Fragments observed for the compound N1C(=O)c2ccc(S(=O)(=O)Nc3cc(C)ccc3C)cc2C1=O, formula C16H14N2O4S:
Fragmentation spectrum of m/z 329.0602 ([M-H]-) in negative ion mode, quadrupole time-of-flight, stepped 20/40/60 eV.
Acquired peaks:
intense: 329.060; 265.099
moderate: 162.020; 146.025; 263.084; 118.030; 219.093
faint: 160.040; 221.110; 145.016; 120.082; 209.986; 194.098
Collision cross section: 174.1
